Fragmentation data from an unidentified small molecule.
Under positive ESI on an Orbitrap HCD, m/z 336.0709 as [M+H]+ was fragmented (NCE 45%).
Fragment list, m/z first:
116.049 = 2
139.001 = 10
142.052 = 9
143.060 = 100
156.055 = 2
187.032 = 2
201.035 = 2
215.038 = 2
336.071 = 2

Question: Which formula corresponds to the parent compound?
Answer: C17H10FN5S
Question: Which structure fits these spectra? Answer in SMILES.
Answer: Fc1cccc(-c2nn3c(-c4cc5ccccc5[nH]4)nnc3s2)c1
